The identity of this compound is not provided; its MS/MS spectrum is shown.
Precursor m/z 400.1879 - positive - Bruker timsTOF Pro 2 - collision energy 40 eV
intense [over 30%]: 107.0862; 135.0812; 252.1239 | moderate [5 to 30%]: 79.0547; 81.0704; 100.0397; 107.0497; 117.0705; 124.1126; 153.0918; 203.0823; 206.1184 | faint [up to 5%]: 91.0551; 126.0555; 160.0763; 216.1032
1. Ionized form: [M+H]+
2. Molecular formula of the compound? C21H25N3O5
3. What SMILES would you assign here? COc1ccc(-c2noc(CCC(=O)N3C(C(=O)O)CC4CCCCC43)n2)cc1
